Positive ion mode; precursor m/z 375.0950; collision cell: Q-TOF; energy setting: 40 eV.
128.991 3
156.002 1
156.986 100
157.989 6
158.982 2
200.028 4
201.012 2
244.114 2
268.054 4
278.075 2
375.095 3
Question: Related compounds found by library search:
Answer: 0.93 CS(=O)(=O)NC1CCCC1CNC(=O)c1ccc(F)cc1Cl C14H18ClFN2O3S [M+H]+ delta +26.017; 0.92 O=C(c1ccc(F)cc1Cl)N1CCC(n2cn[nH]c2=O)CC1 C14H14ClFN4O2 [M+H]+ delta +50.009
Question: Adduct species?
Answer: [M+H]+
Question: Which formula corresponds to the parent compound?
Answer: C16H20ClFN2O3S
Question: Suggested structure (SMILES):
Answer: CN=S1(=O)CCC2(CC1)CN(C(=O)c1ccc(F)cc1Cl)CCO2
